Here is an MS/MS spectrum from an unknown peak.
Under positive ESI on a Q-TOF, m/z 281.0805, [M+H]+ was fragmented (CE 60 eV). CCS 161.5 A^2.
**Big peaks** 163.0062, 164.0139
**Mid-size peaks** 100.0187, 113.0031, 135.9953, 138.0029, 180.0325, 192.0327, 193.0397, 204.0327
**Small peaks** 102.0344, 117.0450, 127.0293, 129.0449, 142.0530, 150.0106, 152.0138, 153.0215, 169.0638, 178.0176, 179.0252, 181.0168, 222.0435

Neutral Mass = 280.0727
Fragments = 204.0327 C10H7ClN3+, 192.0327 C9H7ClN3+, 180.0325 C8H7ClN3+, 163.0062 C8H4ClN2+, 129.0449 C8H5N2+, 127.0293 C8H3N2+
Formula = C12H13ClN4O2
Smiles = CNC(=O)C(O)CNc1ccc2cc(Cl)cnc2n1
